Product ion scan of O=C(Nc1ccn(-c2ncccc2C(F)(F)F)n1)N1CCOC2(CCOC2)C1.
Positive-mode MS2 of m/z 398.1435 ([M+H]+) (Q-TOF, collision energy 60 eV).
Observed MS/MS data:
Big peaks (above 30% of base peak): m/z 215.0370, 235.0437
Mid-size peaks (5-30%): m/z 74.0606 [C3H8NO+], 155.0428, 160.0312, 172.0309 [C9H3FN3+], 207.0478 [C9H5F2N4+]
Small peaks (below 5%): m/z 83.0494 [C5H7O+], 159.0369, 165.0274, 180.0369, 187.0421, 192.0382, 208.0326, 209.0632 [C9H7F2N4+], 255.0510
CCS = 187.6
